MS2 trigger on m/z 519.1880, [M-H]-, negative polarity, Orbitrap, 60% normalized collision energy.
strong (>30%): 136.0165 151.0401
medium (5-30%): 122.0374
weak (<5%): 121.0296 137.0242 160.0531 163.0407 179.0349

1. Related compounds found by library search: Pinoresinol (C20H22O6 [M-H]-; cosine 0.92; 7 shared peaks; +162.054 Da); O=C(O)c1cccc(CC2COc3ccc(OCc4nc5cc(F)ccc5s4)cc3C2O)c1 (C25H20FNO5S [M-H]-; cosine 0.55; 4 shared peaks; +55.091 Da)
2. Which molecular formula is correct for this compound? C26H32O11
3. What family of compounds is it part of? Lignans, neolignans and related compounds > Lignan glycosides
4. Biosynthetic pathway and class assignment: Shikimates and Phenylpropanoids > Lignans > Furofuranoid lignans
5. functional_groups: phenol; alcohol; methoxy; glycoside; benzene ring
6. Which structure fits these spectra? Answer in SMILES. COc1cc(C2OCC3C(c4ccc(OC5OC(CO)C(O)C(O)C5O)c(OC)c4)OCC23)ccc1O
7. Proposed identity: Symplocosin
8. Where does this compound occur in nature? Cistanche tubulosa, Cistanche phelypaea, Balanophora japonica, Valeriana officinalis, among others
